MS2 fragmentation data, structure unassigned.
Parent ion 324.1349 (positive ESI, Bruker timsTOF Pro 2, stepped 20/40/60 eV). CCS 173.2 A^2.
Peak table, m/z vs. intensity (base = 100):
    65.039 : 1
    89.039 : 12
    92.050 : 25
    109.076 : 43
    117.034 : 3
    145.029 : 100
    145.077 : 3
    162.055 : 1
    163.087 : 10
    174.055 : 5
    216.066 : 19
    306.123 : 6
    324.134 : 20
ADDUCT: [M+H]+
NEUTRAL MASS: 323.1270
PRECURSOR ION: C18H18N3O3+
FRAGMENTS: 216.066 C12H10NO3+, 145.029 C9H5O2+, 109.076 C6H9N2+, 92.050 C6H6N+, 89.039 C7H5+
FORMULA: C18H17N3O3
RDBE: 12
GROUPS: amide, benzene ring, pyridine, furan
SMILES: c1(C(=O)NCCC(=O)NCc2ccccn2)coc2ccccc12
